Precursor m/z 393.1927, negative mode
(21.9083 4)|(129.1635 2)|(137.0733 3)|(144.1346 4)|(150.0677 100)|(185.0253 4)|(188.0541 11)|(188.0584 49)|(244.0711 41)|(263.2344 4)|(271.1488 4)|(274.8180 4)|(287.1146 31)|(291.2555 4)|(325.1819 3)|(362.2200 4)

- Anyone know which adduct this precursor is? [M-H]-
- Candidate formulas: C22H26N4O3 (-1.3 ppm), C16H31ClF4N2O2 (-2.6 ppm), C11H28F2N6O7 (+3.1 ppm), C16H32Cl2N6O (-3.8 ppm); 71 CHNOPSFCl formulas within 10 ppm
- Empirical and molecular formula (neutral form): C22H26N4O3
- Candidate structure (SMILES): c1cc(C(=O)NCC(Cc2ccccc2)N(C)C)cc2[nH]c(=O)n(CC)c(=O)c12
- Substance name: N-[2-(dimethylamino)-3-phenylpropyl]-3-ethyl-2,4-dioxo-1,2,3,4-tetrahydroquinazoline-7-carboxamide
- Instrument: Bruker timsTOF Pro 2
- Which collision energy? 60 eV
- CCS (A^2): 210.5
